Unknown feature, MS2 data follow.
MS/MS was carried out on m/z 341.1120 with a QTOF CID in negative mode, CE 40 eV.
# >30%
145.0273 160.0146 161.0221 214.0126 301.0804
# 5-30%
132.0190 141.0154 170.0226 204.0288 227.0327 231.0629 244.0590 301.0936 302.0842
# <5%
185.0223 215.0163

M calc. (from [M-H]-): 341.1120 + 1.0073 = 342.1193 Da
Accurate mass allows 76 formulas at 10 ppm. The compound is C16H17F3N2O3 (+0.4 ppm, 8 rings plus double bonds).
Assign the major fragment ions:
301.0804 C13H12F3N2O3-, loss of C3H4
214.0126 C9H3F3NO2-, loss of C7H13NO
161.0221 C7H4F3O-, loss of C9H12N2O2
160.0146 C7H3F3O-, loss of C9H13N2O2
145.0273 C7H4F3-, loss of C9H12N2O3
Substructure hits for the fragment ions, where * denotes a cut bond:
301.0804 *Oc1ccc(C(F)(F)F)cc1C(=O)NC1CCC(=O)NC1
214.0126 *COc1ccc(C(F)(F)F)cc1C(=O)N*
161.0221 *Oc1ccc(C(F)(F)F)cc1*
160.0146 *Oc1ccc(C(F)(F)F)cc1*
Output: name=N-(6-oxopiperidin-3-yl)-2-(prop-2-en-1-yloxy)-5-(trifluoromethyl)benzamide; formula=C16H17F3N2O3; smiles=C=CCOc1ccc(C(F)(F)F)cc1C(=O)NC1CCC(=O)NC1
